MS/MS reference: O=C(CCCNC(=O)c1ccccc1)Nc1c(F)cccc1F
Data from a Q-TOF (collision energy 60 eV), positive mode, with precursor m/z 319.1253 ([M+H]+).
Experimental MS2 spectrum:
Peak m/z;RelativeIntensity;annotation
128.031;18;C6H4F2N+
108.025;2;
105.034;67;
77.040;100;
